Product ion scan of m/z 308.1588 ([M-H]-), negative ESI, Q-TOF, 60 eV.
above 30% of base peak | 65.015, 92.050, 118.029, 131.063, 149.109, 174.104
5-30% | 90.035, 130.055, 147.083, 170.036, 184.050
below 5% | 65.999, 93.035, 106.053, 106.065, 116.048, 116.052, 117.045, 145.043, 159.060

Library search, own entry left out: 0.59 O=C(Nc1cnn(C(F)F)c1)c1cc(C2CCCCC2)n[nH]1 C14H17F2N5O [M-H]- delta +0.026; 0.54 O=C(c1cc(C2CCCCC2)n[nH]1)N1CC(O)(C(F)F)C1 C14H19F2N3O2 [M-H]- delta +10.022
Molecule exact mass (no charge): 309.1653
Formulas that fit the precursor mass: C11H27N5OS2 (+1.2 ppm), C16H21F2N3O (+2.6 ppm), C10H24ClN7O2 (-6.2 ppm), C19H20FN3 (+6.3 ppm); 19 CHNOPSFCl formulas within 10 ppm
Composition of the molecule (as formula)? C16H21F2N3O
Fragmentation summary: 184.050 C10H6N3O-; 174.104 C10H12N3-; 149.109 C9H13N2-; 118.029 C7H4NO-; 117.045 C7H5N2-; 92.050 C6H6N-; 90.035 C6H4N-; 65.015 C3HN2-
What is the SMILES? O=C(c1cc(C2CCCCC2)n[nH]1)N1CC2CC2(C(F)F)C1
